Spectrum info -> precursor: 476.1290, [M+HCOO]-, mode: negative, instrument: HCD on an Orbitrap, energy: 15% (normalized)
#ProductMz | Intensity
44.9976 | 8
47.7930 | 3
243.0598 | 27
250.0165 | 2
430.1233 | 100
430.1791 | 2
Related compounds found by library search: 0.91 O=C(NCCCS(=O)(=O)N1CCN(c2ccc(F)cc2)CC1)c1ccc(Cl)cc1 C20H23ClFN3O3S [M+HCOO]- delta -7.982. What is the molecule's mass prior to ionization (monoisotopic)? 431.1315. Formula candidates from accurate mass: C19H24F2NO6P (-0.3 ppm), C21H22FN3O4S (-1.6 ppm), C27H17F4N (+2.5 ppm), C11H23ClF5N7OS (+3.4 ppm); 109 CHNOPSFCl formulas within 5 ppm. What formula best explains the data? C21H22FN3O4S. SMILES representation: O=C(NCCS(=O)(=O)N1CCN(c2ccccc2F)CC1)c1cc2ccccc2o1.
